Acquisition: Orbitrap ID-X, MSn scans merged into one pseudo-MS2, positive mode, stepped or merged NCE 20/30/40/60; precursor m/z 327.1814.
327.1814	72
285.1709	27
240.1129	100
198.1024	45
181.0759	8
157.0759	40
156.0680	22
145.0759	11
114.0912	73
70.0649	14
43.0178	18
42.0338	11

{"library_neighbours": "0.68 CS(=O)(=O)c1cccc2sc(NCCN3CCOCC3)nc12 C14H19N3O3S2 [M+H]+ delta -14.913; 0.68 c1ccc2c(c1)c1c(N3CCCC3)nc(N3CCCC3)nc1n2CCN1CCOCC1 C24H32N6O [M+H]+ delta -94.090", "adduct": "[M+H]+", "neutral_mass": "326.1743", "candidate_formulas": "C18H22N4O2 (-0.5 ppm), C10H24ClFN8O (-1.3 ppm), C12H28Cl2N6 (-3.5 ppm), C17H26O6 (+3.6 ppm), C15H28F2O3S (+4.3 ppm); 17 CHNOPSFCl formulas within 5 ppm", "formula": "C18H22N4O2", "rdbe": "10", "smiles": "CC(=O)c1c(C)nn2c3ccccc3n(CCN3CCOCC3)c12"}
